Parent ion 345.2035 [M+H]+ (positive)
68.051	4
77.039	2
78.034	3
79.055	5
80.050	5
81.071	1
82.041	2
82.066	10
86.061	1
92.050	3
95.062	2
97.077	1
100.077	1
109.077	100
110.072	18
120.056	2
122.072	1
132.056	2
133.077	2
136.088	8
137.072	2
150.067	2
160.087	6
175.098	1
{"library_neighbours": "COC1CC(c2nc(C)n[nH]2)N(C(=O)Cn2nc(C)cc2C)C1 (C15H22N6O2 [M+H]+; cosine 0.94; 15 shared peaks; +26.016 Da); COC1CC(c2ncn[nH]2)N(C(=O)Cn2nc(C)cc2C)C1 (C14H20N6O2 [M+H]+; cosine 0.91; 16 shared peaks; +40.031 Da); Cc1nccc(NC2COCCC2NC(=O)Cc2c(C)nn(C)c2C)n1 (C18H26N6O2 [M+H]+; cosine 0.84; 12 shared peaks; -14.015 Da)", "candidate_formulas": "C17H24N6O2 (+0.4 ppm), C13H29FN2O7 (+1.0 ppm), C16H29ClN4O2 (-4.9 ppm); 36 CHNOPSFCl formulas within 10 ppm", "formula": "C17H24N6O2", "precursor_ion": "C17H25N6O2+", "smiles": "COC1CC(c2nc(C3CC3)n[nH]2)N(C(=O)Cn2nc(C)cc2C)C1", "instrument": "Bruker timsTOF Pro 2", "collision_energy": "60 eV", "ccs": "184.6"}
